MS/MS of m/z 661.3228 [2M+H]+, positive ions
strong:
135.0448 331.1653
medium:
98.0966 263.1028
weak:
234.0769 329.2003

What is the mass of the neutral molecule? 330.1580. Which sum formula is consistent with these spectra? C18H22N2O4. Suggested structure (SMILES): O=C(NCc1cccc2c1OCO2)C1CC(=O)N(C2CCCC2)C1. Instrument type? Bruker timsTOF Pro 2. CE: stepped 20/40/60 eV. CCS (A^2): 250.7.
